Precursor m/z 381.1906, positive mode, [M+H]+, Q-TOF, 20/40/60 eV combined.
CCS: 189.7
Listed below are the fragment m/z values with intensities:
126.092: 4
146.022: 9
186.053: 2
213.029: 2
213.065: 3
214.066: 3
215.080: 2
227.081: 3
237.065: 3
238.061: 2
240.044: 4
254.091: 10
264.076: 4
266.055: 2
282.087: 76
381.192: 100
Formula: C19H23F3N4O
Smiles: CC(C)c1c(C(=O)N2CCCCC2C)cnn1-c1ccc(C(F)(F)F)cn1
